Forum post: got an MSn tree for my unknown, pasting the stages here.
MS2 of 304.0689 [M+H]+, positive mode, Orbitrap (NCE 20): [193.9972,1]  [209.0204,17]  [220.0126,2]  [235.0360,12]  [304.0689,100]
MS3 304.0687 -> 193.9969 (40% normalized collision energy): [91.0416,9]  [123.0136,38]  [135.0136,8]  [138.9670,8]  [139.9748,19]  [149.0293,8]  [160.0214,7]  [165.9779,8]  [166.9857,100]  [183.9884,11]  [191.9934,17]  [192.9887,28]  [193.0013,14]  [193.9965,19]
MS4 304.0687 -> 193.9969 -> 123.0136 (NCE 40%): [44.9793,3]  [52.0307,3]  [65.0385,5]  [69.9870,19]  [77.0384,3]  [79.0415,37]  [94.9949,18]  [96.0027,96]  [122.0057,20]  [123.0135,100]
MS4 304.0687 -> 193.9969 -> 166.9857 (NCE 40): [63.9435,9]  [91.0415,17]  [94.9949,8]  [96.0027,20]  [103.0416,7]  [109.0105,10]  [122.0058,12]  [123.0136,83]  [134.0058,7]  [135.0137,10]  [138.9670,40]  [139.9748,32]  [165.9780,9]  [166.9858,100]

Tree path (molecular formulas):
C13H14N5S2+ -(C5H8N3)-> C8H6N2S2+ -(CHN)-> C7H5NS2+
Q: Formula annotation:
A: C13H13N5S2
Q: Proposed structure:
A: CSc1cccc2sc(N3CC(n4nccn4)C3)nc12
